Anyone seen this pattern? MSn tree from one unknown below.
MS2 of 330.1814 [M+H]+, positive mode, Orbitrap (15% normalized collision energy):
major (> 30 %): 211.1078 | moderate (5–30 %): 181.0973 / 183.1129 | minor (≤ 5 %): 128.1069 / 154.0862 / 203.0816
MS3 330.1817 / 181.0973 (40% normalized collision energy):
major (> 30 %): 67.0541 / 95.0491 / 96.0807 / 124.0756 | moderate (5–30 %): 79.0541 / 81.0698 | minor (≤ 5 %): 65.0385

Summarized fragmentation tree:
C18H24N3O3+, minus C9H11NO gives C9H13N2O2+
Question: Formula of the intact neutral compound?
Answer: C18H23N3O3
Question: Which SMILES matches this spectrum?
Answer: O=C(NCC(=O)N1CCc2ccccc21)N1CCC2(CCO2)CC1
